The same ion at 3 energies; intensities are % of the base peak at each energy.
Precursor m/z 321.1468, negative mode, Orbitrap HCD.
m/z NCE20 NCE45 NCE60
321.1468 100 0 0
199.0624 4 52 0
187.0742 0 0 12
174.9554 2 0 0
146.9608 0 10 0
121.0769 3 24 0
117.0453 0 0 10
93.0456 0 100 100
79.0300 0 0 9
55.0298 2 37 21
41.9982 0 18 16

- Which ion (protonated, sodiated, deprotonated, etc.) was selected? [M-H]-
- Interpreted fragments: 199.0624 C10H7N4O-; 121.0769 C7H9N2-; 41.9982 CNO-
- What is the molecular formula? C17H18N6O
- Inferred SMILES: CC(C)c1ncncc1C(=O)Nc1cccc(-c2nncn2C)c1
